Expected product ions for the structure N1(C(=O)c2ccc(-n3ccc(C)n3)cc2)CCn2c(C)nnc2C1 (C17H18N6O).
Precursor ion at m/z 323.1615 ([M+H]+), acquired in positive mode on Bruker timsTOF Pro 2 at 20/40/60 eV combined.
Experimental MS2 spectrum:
(89.0388 0.054),
(90.0350 0.045),
(103.0544 0.055),
(116.0499 0.277),
(127.0544 0.023),
(128.0595 0.064),
(130.0657 0.129),
(131.0649 0.034),
(142.0528 0.047),
(155.0609 0.062),
(156.0682 0.071),
(157.0762 0.272),
(185.0715 1.000),
(323.1620 0.890)
Collision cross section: 186.0
